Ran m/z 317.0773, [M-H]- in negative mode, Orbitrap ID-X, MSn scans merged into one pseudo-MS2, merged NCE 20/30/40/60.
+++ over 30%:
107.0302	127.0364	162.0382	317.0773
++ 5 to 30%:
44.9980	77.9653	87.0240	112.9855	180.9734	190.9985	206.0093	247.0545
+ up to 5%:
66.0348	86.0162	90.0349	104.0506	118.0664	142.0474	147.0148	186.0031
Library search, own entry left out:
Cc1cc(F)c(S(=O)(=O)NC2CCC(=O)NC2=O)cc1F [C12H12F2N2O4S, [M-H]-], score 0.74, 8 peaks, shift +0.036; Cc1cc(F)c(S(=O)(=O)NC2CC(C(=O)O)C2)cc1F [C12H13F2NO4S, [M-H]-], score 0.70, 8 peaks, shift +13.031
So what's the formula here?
C13H16F2N2O3S
Precursor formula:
C13H15F2N2O3S-
Major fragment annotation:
206.0093 C7H6F2NO2S-, 127.0364 C7H5F2-, 107.0302 C7H4F-, 87.0240 C7H3-, 77.9653 NO2S-
Output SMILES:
Cc1cc(F)c(S(=O)(=O)NC2CCCCNC2=O)cc1F
